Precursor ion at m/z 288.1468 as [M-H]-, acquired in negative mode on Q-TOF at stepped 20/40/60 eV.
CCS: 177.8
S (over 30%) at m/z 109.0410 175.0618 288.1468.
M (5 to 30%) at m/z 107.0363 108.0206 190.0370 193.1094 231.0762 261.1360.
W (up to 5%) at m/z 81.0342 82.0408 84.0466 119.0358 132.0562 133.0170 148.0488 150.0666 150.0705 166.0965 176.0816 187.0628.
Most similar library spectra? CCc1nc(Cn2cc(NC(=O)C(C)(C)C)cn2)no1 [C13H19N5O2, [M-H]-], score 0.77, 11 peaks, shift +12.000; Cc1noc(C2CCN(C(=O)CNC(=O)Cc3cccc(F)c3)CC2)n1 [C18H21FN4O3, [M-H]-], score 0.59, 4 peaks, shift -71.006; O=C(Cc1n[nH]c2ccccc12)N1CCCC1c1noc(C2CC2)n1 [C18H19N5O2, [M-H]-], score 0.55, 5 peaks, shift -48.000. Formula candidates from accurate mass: C14H19N5O2 (+0.7 ppm), C9H22F3N5S (-2.5 ppm), C9H19F4N5O (+5.2 ppm), C12H18F3N5 (+9.2 ppm); 12 CHNOPSFCl formulas within 10 ppm. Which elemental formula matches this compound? C14H19N5O2. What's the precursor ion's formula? C14H18N5O2-. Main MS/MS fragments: 261.1360 C13H17N4O2-, 231.0762 C10H9N5O2-, 190.0370 C7H4N5O2-, 175.0618 C8H7N4O-, 109.0410 C5H5N2O-. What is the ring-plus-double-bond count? 8. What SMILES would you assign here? CC(C)(C)C(=O)Nc1cnn(Cc2noc(C3CC3)n2)c1.
